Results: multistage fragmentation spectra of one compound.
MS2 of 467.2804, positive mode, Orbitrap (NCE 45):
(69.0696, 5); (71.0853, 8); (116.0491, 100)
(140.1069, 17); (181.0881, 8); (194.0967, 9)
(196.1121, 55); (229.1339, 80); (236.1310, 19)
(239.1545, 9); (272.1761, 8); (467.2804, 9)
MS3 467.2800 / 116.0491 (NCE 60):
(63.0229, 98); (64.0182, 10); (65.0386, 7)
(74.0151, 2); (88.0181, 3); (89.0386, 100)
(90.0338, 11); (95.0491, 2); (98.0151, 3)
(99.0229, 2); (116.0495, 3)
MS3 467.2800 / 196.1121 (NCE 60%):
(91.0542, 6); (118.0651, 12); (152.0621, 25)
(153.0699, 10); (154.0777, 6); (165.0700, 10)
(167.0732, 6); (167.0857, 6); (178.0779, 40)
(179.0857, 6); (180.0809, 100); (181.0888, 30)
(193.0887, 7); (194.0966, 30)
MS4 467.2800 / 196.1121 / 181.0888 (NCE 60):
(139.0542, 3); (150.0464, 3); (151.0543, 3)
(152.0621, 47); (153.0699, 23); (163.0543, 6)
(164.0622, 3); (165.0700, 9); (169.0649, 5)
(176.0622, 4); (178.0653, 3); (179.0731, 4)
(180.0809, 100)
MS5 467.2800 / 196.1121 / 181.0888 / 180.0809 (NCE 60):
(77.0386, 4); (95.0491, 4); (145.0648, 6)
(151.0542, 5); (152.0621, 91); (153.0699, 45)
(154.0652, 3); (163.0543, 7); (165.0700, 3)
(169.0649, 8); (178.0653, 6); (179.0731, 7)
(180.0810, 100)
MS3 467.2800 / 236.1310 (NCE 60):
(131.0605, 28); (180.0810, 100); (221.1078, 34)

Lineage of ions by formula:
C30H35N4O+, minus C22H29N3O gives C8H6N+
C30H35N4O+, minus C16H21N3O gives C14H14N+, minus CH3 gives C13H11N+, minus H gives C13H10N+
C30H35N4O+, minus C14H19N2O gives C16H16N2+
adduct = [M+H]+
formula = C30H34N4O
class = Organoheterocyclic compounds > Diazinanes > Piperazines
smiles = N#Cc1ccc(CNC(=O)CCCCCN2CCN(c3ccccc3-c3ccccc3)CC2)cc1
name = 4-(1,1'-Biphenyl)-2-yl-N-((4-cyanophenyl)methyl)-1-piperazinehexanamide
